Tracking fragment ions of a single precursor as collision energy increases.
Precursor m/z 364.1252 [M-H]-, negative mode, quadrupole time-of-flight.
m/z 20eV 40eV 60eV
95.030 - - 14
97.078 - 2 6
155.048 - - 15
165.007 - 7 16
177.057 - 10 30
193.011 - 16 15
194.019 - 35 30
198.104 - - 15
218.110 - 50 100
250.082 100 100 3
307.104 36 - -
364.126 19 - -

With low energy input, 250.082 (C12H13FN3S-) is the prominent product ion; with high energy input, 218.110 (C12H13FN3-) is.
Peak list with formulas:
307.104 C14H16FN4OS-; 250.082 C12H13FN3S-; 218.110 C12H13FN3-; 198.104 C12H12N3-; 194.019 C8H5FN3S-; 95.030 C6H4F-
Formula:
C16H20FN5O2S
What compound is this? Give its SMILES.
CNC(=O)NC(=O)CSc1nnc(-c2ccccc2F)n1CC(C)C
